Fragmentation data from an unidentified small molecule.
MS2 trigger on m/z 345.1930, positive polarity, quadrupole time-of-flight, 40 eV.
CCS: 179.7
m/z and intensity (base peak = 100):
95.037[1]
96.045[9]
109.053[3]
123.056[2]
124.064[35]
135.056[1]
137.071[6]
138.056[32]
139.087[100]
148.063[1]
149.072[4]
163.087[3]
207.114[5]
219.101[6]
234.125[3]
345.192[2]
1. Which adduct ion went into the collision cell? [M+H]+
2. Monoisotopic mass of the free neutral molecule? 344.1848
3. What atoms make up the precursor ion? C18H25N4O3+
4. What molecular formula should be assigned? C18H24N4O3
5. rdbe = 9
6. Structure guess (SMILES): CCCc1cc(C(=O)N2CCC(Oc3cccnc3N(C)C)C2)no1
